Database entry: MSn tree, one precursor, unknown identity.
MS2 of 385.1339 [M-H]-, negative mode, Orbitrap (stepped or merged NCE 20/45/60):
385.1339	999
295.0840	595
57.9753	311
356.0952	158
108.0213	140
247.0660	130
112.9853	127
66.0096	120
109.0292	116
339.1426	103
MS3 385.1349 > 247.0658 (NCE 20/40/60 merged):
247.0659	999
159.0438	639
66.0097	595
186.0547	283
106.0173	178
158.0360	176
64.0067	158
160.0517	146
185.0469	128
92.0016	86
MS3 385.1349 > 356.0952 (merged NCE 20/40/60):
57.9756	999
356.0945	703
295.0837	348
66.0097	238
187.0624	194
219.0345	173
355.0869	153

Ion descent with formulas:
C19H21N4O3S- -(C8H10O2)-> C11H11N4OS-
C19H21N4O3S- -(C2H5)-> C17H16N4O3S-
{"formula": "C19H22N4O3S", "smiles": "N1C2=C(C(=O)CCC2)C(c2ccc(O)c(OCC)c2)n2nc(SCC)nc21"}
